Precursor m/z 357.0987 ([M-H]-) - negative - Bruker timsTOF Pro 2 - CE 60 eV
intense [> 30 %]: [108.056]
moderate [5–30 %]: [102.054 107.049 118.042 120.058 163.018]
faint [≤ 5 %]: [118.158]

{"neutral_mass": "358.1053", "formula": "C15H14F4N4O2", "smiles": "O=C(NCC1CCOC1c1ncn[nH]1)c1ccc(F)c(C(F)(F)F)c1"}
